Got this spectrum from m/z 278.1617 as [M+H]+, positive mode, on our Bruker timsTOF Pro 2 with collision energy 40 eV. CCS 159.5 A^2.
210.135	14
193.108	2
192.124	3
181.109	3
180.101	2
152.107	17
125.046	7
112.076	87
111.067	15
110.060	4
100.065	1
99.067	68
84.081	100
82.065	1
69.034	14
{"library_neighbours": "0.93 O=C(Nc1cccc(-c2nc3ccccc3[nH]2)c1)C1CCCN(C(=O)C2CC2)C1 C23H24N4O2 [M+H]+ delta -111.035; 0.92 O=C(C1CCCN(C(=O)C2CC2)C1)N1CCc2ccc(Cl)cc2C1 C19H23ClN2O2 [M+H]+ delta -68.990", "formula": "C13H19N5O2", "fragments": "152.107 C9H14NO+; 112.076 C6H10NO+; 111.067 C4H7N4+; 99.067 C3H7N4+; 84.081 C5H10N+", "diagnostic_ions": "84.081 = tetrahydropyridinium (piperidine type)", "smiles": "Cn1ncnc1NC(=O)C1CCCN(C(=O)C2CC2)C1"}
